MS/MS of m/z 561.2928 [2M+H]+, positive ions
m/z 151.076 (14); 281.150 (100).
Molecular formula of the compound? C14H20N2O4
Q: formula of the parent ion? C28H41N4O8+
Assigned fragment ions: 281.150 C14H21N2O4+, 151.076 C9H11O2+
Groups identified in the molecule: amide, alcohol, methoxy, secondary amine, benzene ring, pyrrolidine
What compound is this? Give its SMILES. COc1ccc(CNC(=O)C2CC(O)CN2)cc1OC
Give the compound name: N-[(3,4-dimethoxyphenyl)methyl]-4-hydroxypyrrolidine-2-carboxamide
Instrument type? Bruker timsTOF Pro 2
Collision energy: 20 eV
CCS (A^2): 219.4
